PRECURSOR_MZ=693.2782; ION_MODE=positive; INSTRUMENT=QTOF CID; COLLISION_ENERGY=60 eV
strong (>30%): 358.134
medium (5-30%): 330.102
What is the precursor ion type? [2M+Na]+
Neutral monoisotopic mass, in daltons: 335.1445
Elemental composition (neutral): C17H19F2N3O2
Sum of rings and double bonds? 9
Propose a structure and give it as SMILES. COc1cc(C(=O)NCC2(c3c(F)cccc3F)CCC2)nn1C
